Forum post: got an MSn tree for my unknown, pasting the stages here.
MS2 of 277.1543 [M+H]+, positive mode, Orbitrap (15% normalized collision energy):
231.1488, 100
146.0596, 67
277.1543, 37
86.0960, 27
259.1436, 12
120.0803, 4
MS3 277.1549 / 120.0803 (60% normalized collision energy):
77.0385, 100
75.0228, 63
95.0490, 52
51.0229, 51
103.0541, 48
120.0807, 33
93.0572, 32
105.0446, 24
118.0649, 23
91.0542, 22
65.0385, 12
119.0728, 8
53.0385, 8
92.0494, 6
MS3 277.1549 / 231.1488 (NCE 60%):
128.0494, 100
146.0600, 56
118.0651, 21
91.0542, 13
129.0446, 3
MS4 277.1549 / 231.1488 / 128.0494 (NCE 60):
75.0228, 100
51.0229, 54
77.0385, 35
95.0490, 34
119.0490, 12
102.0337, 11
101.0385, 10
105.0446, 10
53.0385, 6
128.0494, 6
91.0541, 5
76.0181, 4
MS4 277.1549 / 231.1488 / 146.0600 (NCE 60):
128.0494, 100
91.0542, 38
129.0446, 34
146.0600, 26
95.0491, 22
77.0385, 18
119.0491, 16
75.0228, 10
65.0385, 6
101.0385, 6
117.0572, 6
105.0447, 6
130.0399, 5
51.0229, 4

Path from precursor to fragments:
C15H21N2O3+, minus C7H11NO3 gives C8H10N+
C15H21N2O3+, minus CH2O2 gives C14H19N2O+, minus C5H13NO gives C9H6N+
C15H21N2O3+, minus CH2O2 gives C14H19N2O+, minus C5H11N gives C9H8NO+
So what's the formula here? C15H20N2O3
What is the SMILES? CC(C)CC(NC(=O)N1CCc2ccccc21)C(=O)O
Compound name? (Indoline-1-carbonyl)-L-leucine
